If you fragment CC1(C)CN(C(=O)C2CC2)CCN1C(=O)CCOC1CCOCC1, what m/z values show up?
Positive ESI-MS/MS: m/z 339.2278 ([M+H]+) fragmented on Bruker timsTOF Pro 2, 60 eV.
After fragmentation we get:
67.054	15	C5H7+
69.034	33	C4H5O+
98.060	100	C5H8NO+
98.096	28	C6H12N+
112.076	28	C6H10NO+
116.070	75	C5H10NO2+
128.071	26	C6H10NO2+
166.123	82	C10H16NO+
